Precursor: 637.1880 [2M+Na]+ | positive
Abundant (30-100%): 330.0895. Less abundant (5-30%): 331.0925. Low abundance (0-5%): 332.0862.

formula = C14H17N3O3S
instrument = Bruker timsTOF Pro 2
collision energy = 60 eV
ccs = 240.7
